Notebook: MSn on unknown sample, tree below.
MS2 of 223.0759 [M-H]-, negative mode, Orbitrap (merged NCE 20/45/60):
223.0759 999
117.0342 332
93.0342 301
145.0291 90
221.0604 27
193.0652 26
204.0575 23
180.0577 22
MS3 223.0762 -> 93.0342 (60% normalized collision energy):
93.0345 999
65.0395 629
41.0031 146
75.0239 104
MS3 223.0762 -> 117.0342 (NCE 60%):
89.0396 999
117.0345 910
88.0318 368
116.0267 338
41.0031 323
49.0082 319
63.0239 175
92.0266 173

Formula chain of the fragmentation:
C15H11O2- -(C9H6O)-> C6H5O-
C15H11O2- -(C7H6O)-> C8H5O-
formula	C15H12O2
smiles	O=C(C=Cc1ccc(O)cc1)c1ccccc1
name	4-Hydroxychalcone
